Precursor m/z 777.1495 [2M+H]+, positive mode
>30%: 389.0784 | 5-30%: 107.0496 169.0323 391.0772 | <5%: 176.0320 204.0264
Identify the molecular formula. C16H15F3N2O4S
Assign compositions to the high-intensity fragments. 176.0320 C7H5F3NO+
Canonical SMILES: c1ccc(C(=O)NCc2ccc(S(C)(=O)=O)cc2)nc1OCC(F)(F)F
Instrument: Bruker timsTOF Pro 2
CE: 20/40/60 eV combined
CCS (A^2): 245.5
